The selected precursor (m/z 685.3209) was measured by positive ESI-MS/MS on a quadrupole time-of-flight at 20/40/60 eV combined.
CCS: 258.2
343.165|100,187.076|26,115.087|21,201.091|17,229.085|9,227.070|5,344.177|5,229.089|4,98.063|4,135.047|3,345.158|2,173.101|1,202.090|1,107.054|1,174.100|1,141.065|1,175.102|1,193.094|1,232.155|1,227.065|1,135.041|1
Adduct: [2M+H]+
Based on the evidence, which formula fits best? C19H22N2O4
Main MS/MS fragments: 343.165 C19H23N2O4+, 187.076 C12H11O2+, 115.087 C5H11N2O+
Write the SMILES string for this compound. COc1ccc(-c2ccc(CCC(=O)N3CCC(C(N)=O)C3)o2)cc1
